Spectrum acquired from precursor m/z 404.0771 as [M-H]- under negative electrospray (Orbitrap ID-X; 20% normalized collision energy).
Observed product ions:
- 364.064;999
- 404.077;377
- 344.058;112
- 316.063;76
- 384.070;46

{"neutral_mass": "405.0856", "formula": "C20H15ClF3N3O", "fragments": "364.064 C20H12ClFN3O-; 344.058 C20H11ClN3O-; 316.063 C19H11ClN3-", "groups": "nitrile; urea; benzene ring; trifluoromethyl; aryl chloride", "smiles": "N#Cc1ccc(C2(C3CC3)c3cc(Cl)ccc3NC(=O)N2CC(F)(F)F)cc1"}
